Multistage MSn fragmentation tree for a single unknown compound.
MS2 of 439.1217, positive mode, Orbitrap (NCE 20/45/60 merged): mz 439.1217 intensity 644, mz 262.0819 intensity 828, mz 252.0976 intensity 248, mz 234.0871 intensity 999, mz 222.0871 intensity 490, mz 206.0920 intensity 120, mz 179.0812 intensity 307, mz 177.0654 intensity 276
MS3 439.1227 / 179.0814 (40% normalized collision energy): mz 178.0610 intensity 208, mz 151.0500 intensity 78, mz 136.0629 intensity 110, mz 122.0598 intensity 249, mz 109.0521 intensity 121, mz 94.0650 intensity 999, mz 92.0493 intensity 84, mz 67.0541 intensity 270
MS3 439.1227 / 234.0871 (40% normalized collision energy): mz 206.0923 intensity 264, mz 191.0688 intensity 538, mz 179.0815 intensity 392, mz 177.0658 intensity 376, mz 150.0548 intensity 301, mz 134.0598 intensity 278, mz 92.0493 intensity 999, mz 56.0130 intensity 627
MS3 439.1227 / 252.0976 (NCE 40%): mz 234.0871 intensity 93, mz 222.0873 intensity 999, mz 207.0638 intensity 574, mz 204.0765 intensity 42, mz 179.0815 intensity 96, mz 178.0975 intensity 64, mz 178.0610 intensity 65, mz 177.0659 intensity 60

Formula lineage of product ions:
C19H18F3N4O5+, minus C8H6F3NO2 gives C11H12N3O3+
Question: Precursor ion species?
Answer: [M+H]+
Question: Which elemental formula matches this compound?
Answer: C19H17F3N4O5
Question: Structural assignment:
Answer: COc1c(C)cnc2c1c(=O)n(CC(=O)Nc1ccc(OC(F)(F)F)cc1)c(=O)n2C
